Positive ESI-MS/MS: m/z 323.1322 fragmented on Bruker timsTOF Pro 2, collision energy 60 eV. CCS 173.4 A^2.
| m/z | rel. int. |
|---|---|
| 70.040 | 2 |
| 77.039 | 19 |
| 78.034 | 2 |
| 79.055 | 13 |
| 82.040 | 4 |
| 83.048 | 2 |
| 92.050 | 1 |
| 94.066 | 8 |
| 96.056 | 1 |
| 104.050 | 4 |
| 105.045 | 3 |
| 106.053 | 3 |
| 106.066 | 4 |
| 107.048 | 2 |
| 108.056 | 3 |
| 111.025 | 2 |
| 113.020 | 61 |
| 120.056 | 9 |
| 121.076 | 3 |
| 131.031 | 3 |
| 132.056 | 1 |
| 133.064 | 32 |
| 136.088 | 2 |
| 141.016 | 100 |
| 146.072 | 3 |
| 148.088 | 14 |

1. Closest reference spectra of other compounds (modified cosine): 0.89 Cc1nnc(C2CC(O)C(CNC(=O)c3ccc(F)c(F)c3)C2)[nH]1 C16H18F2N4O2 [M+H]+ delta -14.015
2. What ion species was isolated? [M+H]+
3. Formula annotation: C15H16F2N4O2
4. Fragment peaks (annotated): 141.016 C7H3F2O+; 113.020 C6H3F2+; 77.039 C6H5+
5. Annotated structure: O=C(NCC1CC(c2nnc[nH]2)CC1O)c1cc(F)ccc1F
